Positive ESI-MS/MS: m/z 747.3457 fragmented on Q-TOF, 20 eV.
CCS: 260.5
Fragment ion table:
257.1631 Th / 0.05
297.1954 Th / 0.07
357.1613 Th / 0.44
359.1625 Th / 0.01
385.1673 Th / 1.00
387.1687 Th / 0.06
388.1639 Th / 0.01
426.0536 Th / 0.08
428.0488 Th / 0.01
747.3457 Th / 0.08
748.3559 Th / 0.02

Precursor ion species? [2M+Na]+. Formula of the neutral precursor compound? C18H26N4O2S. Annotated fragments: 257.1631 C14H22N2NaO+. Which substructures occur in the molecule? amide; pyrrolidine. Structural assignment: C1CCCC1C1CCCN1C(=O)C1CCCN1C(=O)c1snnc1C.
